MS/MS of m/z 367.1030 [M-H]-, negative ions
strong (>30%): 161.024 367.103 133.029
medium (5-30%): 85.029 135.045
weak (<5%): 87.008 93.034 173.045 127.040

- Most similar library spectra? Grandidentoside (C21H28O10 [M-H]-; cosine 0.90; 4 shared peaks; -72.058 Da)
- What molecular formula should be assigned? C17H20O9
- Inferred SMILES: COC(=O)C1(O)CC(O)C(O)C(OC(=O)C=Cc2ccc(O)c(O)c2)C1
- Which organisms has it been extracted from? Sinoadina racemosa, Chimarrhis turbinata, among others
- Which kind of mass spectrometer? Orbitrap ID-X
- CE: NCE 20/30/60 merged
